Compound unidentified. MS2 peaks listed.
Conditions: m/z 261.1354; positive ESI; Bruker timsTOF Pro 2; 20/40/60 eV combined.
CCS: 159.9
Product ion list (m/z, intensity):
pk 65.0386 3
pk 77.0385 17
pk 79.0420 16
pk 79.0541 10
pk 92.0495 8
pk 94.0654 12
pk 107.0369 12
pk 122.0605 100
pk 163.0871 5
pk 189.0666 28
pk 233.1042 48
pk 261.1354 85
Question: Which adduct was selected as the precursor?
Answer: [M+H]+
Question: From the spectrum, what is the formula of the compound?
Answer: C13H16N4O2
Question: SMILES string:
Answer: c1c(NCc2cccc(OC)n2)ncnc1OCC
